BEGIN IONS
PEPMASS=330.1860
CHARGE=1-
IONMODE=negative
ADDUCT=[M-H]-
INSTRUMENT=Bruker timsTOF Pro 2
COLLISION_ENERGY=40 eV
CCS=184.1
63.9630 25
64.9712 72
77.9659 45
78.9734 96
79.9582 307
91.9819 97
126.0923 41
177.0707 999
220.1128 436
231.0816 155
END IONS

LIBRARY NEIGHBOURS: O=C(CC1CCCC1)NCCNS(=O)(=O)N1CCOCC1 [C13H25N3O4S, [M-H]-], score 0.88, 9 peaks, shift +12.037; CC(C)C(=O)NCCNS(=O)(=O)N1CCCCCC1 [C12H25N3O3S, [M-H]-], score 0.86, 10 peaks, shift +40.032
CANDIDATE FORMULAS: C15H29N3O3S (+0.9 ppm), C20H26FNO2 (-4.5 ppm), C10H27F2N7OS (-10.0 ppm); 21 CHNOPSFCl formulas within 10 ppm
FORMULA: C15H29N3O3S
PRECURSOR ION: C15H28N3O3S-
SMILES: C(CNS(=O)(=O)N1CCCC(C)C1)NC(=O)CC1CCCC1
NAME: 2-cyclopentyl-N-(2-{[(3-methylpiperidin-1-yl)sulfonyl]amino}ethyl)acetamide
